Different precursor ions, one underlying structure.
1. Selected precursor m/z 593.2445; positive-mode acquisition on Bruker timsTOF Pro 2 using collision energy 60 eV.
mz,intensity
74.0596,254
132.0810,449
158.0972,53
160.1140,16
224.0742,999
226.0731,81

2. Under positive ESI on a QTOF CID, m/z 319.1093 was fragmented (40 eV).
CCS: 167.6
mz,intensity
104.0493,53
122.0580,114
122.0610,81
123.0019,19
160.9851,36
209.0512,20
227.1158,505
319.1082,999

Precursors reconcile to 296.1186 from 593.2445 as [2M+H]+, 296.1201 from 319.1093 as [M+Na]+.
1. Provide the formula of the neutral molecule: C14H20N2O3S
2. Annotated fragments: from the [2M+H]+ precursor, 224.0742 C11H14NO2S+; 158.0972 C11H12N+; 132.0810 C9H10N+; 74.0596 C3H8NO+
3. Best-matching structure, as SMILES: CC(=O)N(C)C(C)c1cccc(N2CCCS2(=O)=O)c1
